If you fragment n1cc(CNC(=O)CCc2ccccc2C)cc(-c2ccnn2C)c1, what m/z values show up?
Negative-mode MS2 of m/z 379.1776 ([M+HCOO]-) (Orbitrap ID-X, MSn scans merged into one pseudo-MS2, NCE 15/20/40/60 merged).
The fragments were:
strong (>30%): 44.998 158.072 333.172
medium (5-30%): 41.998 145.066 156.057 162.092
weak (<5%): 143.050 170.072 186.103 187.099
